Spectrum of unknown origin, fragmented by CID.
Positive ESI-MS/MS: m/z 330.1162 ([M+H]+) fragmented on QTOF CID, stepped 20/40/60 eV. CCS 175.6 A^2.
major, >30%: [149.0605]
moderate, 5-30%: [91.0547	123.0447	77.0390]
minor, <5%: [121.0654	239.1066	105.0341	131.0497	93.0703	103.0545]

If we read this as [M+H]+, the neutral should be 330.1162 - 1.0073 = 329.1089 Da.
Mass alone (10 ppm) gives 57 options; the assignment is C18H19NO3S, error +1.1 ppm, RDBE 10.
Interpreting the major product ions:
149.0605 C9H9O2+, loss of C9H11NOS
123.0447 C7H7O2+, loss of C11H13NOS
121.0654 C8H9O+, loss of C10H11NO2S
105.0341 C7H5O+, loss of C11H15NO2S
91.0547 C7H7+, loss of C11H13NO3S; benzyl/tropylium
77.0390 C6H5+, loss of C12H15NO3S; phenyl
Which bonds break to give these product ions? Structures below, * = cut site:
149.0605 *Cc1ccc2c(c1)OCCO2
91.0547 *Cc1ccccc1
77.0390 *c1ccccc1
Structure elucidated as O=C(CSCc1ccccc1)NCc1ccc2c(c1)OCCO2; its formula is C18H19NO3S.
